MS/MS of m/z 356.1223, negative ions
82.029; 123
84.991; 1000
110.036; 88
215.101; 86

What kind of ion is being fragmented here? [M-H]-. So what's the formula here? C16H18F3N3O3. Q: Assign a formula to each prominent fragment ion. 84.991 CF3O-; 82.029 C4H4NO-. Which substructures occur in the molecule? amide, secondary amine, benzene ring, trifluoromethyl. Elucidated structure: CCC(NCc1ccccc1OC(F)(F)F)C(=O)Nc1cc(C)on1. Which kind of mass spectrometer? Bruker timsTOF Pro 2. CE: 40 eV. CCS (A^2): 183.8.
